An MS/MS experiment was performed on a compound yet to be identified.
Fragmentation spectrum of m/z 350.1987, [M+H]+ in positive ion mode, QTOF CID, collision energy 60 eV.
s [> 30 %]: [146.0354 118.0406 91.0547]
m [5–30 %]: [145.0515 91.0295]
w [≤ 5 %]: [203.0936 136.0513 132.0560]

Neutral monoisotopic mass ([M+H]+): 350.1987 - 1.0073 = 349.1914 Da
Got 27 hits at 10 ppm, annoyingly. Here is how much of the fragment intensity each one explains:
C17H24FN5O2 +0.1 ppm, 100%
C18H28N3O2P -1.4 ppm, 100%
C19H28ClN3O -1.9 ppm, 100%
C20H23N5O +3.3 ppm, 100%
Fragment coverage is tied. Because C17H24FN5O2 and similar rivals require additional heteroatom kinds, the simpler C20H23N5O is chosen (+3.3 ppm; RDBE 12).
Given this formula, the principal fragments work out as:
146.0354 C7H4N3O+, loss of C13H20N2
145.0515 C7H5N4+, loss of C13H19NO
118.0406 C6H4N3+, loss of C14H20N2O
91.0547 C7H7+, loss of C13H17N5O; benzyl/tropylium
Annotated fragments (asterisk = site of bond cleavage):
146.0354 *C(=O)c1cncc2nc[nH]c12
118.0406 *c1cncc2nc[nH]c12
91.0547 *Cc1ccccc1
Assigned: 4-benzyl-1-{1H-imidazo[4,5-c]pyridine-7-carbonyl}-2-methyl-1,4-diazepane / C20H23N5O / CC1CN(Cc2ccccc2)CCCN1C(=O)c1cncc2nc[nH]c12
Chiral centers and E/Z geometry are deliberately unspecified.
